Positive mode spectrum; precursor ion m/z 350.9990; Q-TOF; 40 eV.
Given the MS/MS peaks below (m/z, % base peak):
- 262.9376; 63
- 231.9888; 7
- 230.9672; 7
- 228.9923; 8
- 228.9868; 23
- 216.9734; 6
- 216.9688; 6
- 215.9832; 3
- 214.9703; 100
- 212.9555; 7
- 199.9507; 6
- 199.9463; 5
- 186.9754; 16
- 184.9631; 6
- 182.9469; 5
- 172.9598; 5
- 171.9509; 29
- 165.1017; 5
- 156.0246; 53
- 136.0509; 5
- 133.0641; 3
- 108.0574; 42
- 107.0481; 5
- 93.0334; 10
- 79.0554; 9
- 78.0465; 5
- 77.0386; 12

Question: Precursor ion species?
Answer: [M+H]+
Question: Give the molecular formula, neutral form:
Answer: C11H15BrN2O4S
Question: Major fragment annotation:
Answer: 262.9376 C8H8BrO3S+; 214.9703 C8H8BrO2+; 171.9509 C6H5BrO+; 156.0246 C7H8O2S+; 108.0574 C7H8O+
Question: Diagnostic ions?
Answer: 77.0386 = phenyl
Question: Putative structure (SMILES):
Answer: COc1cc(Br)c(S(=O)(=O)NC2CNC2)cc1OC
